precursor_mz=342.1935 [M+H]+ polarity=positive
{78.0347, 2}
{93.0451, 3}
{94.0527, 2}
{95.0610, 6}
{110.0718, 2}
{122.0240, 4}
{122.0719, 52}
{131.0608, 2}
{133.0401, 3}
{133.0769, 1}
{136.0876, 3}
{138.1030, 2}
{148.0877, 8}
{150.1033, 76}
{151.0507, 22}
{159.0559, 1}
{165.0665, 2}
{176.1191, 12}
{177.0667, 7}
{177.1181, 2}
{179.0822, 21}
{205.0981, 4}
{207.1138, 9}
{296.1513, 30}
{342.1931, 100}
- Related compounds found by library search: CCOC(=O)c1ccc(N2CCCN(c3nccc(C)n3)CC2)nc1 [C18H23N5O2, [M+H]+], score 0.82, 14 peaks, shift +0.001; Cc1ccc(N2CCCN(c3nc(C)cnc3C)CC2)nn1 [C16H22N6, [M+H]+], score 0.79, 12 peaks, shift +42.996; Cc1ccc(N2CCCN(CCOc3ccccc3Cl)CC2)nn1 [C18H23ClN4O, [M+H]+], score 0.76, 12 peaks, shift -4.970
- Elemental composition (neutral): C18H23N5O2
- Write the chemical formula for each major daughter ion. 296.1513 C16H18N5O+, 207.1138 C11H15N2O2+, 179.0822 C9H11N2O2+, 176.1191 C10H14N3+, 151.0507 C7H7N2O2+, 150.1033 C8H12N3+, 148.0877 C8H10N3+, 122.0719 C6H8N3+
- Losses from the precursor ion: C2H6O (ethanol) to 296.1513
- Please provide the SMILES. c1cc(N2CCCN(c3ccc(C(=O)OCC)cn3)CC2)nnc1C
- Instrument: Bruker timsTOF Pro 2
- Which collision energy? stepped 20/40/60 eV
- CCS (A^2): 177.7
